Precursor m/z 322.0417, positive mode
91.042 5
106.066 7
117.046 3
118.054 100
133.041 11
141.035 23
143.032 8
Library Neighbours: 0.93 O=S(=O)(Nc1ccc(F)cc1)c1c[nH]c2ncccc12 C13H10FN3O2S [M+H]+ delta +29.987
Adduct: [M+H]+
Candidate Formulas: C22H8ClN (-0.3 ppm), C14H12ClN3O2S (+1.7 ppm), C12H8F5N3S (-4.6 ppm), C8H12F4N3O2PS (+6.3 ppm); 81 CHNOPSFCl formulas within 10 ppm
Formula: C14H12ClN3O2S
Precursor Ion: C14H13ClN3O2S+
Fragments: 106.066 C7H8N+; 91.042 C6H5N+
Smiles: Cc1cc(Cl)ccc1NS(=O)(=O)c1c[nH]c2ncccc12
Name: N-(4-chloro-2-methylphenyl)-1H-pyrrolo[2,3-b]pyridine-3-sulfonamide
Instrument: Bruker timsTOF Pro 2
Collision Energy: 40 eV
Ccs: 172.7
